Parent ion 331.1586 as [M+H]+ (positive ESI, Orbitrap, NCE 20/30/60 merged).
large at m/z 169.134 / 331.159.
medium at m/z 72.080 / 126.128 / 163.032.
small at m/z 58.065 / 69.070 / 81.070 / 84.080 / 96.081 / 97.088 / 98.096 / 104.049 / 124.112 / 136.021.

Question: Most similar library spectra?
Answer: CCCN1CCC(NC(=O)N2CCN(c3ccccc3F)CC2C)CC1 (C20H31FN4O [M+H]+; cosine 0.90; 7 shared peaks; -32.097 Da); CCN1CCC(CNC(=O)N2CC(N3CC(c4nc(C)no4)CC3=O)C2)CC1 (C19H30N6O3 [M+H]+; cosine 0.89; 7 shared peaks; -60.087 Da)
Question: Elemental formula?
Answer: C17H22N4OS
Question: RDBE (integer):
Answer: 9
Question: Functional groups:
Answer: amide, tertiary amine, benzene ring, piperidine
Question: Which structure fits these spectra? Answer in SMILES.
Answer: CCN1CCC(CNC(=O)c2nc(-c3ccccc3)ns2)CC1
